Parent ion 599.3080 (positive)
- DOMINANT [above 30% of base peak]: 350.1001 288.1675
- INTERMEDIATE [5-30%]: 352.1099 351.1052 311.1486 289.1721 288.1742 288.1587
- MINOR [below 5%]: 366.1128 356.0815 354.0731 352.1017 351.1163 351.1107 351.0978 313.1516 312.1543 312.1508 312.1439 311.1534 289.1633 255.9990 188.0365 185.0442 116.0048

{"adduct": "[2M+Na]+", "neutral_mass": "288.1586", "formula": "C15H20N4O2", "rdbe": "8", "groups": "amide, piperidine, pyrazole", "smiles": "n1cc(C2CCCCN2C(=O)c2cc(C(C)C)on2)c[nH]1", "instrument": "Bruker timsTOF Pro 2", "collision_energy": "40 eV", "ccs": "253.1"}
